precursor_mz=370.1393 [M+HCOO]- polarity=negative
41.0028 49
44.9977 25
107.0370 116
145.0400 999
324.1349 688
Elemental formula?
C18H19N3O3
Can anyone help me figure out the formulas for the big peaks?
324.1349 C18H18N3O3-; 145.0400 C8H5N2O-; 107.0370 C6H5NO-; 41.0028 C2HO-
Mass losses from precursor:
CH2O2 (formic acid from the adduct) to 324.1349
Substructures:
amide, lactam, aniline nitrogen, benzene ring
What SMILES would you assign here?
CCOc1ccc(NC(=O)CC2Nc3ccccc3NC2=O)cc1
Instrument:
Orbitrap ID-X
Which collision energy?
merged NCE 15/20/60
